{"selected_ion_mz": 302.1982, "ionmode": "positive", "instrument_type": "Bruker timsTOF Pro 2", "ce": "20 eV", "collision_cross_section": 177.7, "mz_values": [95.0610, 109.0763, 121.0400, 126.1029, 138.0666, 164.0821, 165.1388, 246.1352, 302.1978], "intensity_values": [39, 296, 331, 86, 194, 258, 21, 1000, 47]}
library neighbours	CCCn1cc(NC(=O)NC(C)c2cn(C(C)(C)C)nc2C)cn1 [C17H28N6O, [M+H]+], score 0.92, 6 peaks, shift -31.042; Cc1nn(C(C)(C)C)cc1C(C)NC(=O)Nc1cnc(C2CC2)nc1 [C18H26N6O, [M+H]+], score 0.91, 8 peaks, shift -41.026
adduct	[M+H]+
formula	C16H23N5O
precursor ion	C16H24N5O+
fragments	246.1352 C12H16N5O+; 164.0821 C8H10N3O+; 138.0666 C6H8N3O+; 121.0400 C6H5N2O+; 109.0763 C6H9N2+
groups	urea; pyridine; pyrazole
smiles	Cc1nn(C(C)(C)C)cc1C(C)NC(=O)Nc1cccnc1
